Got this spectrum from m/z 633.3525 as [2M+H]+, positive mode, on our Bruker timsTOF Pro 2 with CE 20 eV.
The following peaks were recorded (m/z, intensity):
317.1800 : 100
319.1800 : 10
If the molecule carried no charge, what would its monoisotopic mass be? 316.1722
Which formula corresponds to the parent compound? C17H24N4S
Main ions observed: 317.1800 C17H25N4S+
